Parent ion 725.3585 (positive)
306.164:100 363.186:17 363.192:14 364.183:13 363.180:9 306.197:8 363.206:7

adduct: [2M+H]+
neutral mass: 362.1754
formula: C18H23FN4O3
instrument: Bruker timsTOF Pro 2
collision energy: 60 eV
ccs: 271.8
